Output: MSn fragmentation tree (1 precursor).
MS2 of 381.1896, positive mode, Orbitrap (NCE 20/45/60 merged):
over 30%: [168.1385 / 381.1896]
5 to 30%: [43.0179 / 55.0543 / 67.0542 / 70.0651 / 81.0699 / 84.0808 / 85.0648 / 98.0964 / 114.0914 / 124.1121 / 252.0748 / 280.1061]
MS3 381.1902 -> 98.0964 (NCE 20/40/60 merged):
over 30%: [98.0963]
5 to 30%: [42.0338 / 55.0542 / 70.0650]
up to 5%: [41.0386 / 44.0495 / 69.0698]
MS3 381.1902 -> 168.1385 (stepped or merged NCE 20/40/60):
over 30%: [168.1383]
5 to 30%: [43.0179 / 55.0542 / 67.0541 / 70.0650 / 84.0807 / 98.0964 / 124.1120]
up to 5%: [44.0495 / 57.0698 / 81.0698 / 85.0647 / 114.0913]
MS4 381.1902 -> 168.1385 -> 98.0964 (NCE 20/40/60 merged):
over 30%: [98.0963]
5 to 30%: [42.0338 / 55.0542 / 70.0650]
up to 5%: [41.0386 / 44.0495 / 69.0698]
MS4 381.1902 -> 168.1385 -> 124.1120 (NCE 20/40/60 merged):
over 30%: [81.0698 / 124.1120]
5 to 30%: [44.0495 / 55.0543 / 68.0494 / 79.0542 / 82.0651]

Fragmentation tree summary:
C19H24F3N4O+ -(C13H12F3N3O)-> C6H12N+
C19H24F3N4O+ -(C9H6F3N3)-> C10H18NO+ -(C4H6O)-> C6H12N+
C19H24F3N4O+ -(C9H6F3N3)-> C10H18NO+ -(C2H4O)-> C8H14N+
Q: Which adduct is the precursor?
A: [M+H]+
Q: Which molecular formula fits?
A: C19H23F3N4O
Q: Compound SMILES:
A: FC(F)(F)c1nc(NC2CCN(CC3CCCO3)CC2)c2ccccc2n1
